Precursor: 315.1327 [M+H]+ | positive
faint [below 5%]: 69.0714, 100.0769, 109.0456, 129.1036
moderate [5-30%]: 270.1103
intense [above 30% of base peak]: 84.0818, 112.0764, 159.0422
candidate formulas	C15H17F3N2O2 (+3.9 ppm), C14H28Cl2OS (+5.2 ppm), C12H21F3N2O2S (-6.9 ppm); 48 CHNOPSFCl formulas within 10 ppm
formula	C15H17F3N2O2
fragments	270.1103 C14H15F3NO+, 159.0422 C8H6F3+, 112.0764 C6H10NO+, 100.0769 C5H10NO+, 84.0818 C5H10N+
neutral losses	CH3NO (formamide (or NH3 + CO)) to 270.1103
groups	amide; benzene ring; piperidine; trifluoromethyl
name	1-{2-[3-(trifluoromethyl)phenyl]acetyl}piperidine-3-carboxamide
smiles	NC(=O)C1CCCN(C(=O)Cc2cccc(C(F)(F)F)c2)C1
instrument	Bruker timsTOF Pro 2
collision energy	40 eV
